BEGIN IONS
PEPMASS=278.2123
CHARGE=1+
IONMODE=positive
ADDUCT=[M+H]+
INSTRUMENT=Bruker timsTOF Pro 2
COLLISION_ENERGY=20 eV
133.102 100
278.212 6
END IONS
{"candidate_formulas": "C14H28FNO3 (-1.1 ppm), C17H27NO2 (+3.0 ppm), C12H28ClN5 (+6.1 ppm), C10H24FN7O (+8.6 ppm); 6 CHNOPSFCl formulas within 10 ppm", "formula": "C17H27NO2", "rdbe": "5", "smiles": "Cc1cc(C)c(CNCC2(CO)CCOCC2)c(C)c1"}
